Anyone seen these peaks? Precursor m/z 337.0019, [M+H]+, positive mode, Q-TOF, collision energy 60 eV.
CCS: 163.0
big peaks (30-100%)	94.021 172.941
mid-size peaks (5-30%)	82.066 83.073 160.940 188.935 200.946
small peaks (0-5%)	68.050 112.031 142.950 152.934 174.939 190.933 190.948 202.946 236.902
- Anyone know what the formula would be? C11H14BrFN2O2S
- Which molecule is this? 1-[1-(2-bromo-4-fluorobenzenesulfonyl)pyrrolidin-3-yl]methanamine
- Identify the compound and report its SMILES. NCC1CCN(S(=O)(=O)c2ccc(F)cc2Br)C1
